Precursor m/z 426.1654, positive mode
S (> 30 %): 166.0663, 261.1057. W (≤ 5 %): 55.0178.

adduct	[M+H]+
candidate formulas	C17H24ClN7O4 (+0.7 ppm), C15H32Cl2F2N3O2P (+0.9 ppm), C13H29ClFN3O9 (+1.1 ppm), C23H24FN3O2S (+1.9 ppm); 81 CHNOPSFCl formulas within 5 ppm
formula	C23H24FN3O2S
smiles	CCc1c(C#N)c(SCCC(=O)Nc2ccc(F)cc2)nc2c1C(=O)CC(C)(C)C2
instrument	Orbitrap ID-X
collision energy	NCE 30%
